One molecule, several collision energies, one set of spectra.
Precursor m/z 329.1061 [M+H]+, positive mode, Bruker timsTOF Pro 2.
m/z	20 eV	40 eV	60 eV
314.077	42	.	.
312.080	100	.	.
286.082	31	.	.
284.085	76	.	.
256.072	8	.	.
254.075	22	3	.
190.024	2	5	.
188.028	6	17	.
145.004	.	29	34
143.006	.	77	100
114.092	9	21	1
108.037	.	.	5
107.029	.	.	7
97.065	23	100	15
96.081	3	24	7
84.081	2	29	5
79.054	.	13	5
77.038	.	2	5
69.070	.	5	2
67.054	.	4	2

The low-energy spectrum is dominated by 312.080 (C15H16ClFNO3+), the high-energy spectrum by 143.006 (C7H5ClF+).
{"formula": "C15H18ClFN2O3", "smiles": "NC(=O)C1(CNC(=O)Cc2c(F)cccc2Cl)CCOCC1"}
